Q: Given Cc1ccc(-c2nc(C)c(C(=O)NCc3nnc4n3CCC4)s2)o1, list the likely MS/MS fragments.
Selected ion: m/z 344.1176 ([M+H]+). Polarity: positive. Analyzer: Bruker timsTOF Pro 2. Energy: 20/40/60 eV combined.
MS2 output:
S 30-100%: [206.0277 344.1185]
M 5-30%: [70.9953 122.0716 137.0059 165.0777 178.0326 208.0251]
CCS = 189.2
